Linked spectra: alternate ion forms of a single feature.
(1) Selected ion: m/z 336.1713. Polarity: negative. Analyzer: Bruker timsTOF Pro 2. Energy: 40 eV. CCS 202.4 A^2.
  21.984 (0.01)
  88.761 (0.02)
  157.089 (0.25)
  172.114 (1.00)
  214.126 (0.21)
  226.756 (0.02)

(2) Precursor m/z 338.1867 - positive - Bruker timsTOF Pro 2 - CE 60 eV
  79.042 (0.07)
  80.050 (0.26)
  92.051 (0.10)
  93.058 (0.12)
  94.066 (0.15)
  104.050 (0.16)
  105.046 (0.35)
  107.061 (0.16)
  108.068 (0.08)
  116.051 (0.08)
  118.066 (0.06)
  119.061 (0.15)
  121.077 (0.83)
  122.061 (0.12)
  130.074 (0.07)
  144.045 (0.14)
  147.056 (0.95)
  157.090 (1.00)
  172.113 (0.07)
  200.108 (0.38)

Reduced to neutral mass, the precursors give 337.1786 from 336.1713 as [M-H]-, 337.1794 from 338.1867 as [M+H]+.
Question: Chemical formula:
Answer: C20H23N3O2
Question: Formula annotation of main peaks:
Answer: from the [M+H]+ precursor, 200.108 C13H14NO+; 157.090 C11H11N+; 147.056 C8H7N2O+; 121.077 C7H9N2+; 105.046 C6H5N2+
Question: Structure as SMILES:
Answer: N(C(=O)c1cc2cc(C(C)(C)C)ccc2[nH]1)C(CO)c1cccnc1
